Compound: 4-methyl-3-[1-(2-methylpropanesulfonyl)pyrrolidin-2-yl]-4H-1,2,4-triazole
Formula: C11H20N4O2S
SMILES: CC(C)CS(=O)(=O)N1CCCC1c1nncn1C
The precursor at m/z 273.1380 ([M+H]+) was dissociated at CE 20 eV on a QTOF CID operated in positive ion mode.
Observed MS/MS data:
major (>30%): m/z 190.0903, 273.1386
moderate (5-30%): m/z 70.0661, 84.0563
minor (<5%): m/z 204.0806
Ion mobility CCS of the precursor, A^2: 160.7
